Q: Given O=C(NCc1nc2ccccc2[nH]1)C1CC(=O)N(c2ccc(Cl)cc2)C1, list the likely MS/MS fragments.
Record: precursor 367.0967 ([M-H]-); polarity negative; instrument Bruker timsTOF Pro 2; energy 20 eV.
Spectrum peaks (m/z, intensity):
228.0784; 100 = C12H10N3O2- / 240.0785; 84 = C13H10N3O2- / 98.0254; 16 = C4H4NO2- / 110.0250; 12 = C5H4NO2- / 126.0120; 6 = C6H5ClN- /
367.0963; 5 = C19H16ClN4O2-
